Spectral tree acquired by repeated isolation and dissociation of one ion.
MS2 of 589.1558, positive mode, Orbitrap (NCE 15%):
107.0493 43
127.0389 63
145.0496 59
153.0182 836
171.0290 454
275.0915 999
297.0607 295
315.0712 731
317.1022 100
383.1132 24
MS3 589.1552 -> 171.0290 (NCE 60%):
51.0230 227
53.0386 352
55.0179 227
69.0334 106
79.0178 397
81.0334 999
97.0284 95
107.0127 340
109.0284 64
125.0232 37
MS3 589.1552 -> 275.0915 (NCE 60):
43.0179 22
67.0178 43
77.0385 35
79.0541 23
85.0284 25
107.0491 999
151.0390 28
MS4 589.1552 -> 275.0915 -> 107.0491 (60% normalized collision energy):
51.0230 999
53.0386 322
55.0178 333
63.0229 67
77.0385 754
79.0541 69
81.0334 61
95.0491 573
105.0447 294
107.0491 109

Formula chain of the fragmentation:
C28H29O14+ -(C21H22O9)-> C7H7O5+
C28H29O14+ -(C13H14O9)-> C15H15O5+ -(C8H8O4)-> C7H7O+
1. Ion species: [M+H]+
2. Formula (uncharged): C28H28O14
3. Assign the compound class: Flavonoid glycosides
4. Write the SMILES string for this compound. O=C(OCC1OC(Oc2cc(O)c(C(=O)CCc3ccc(O)cc3)c(O)c2)C(O)C(O)C1O)c1cc(O)c(O)c(O)c1
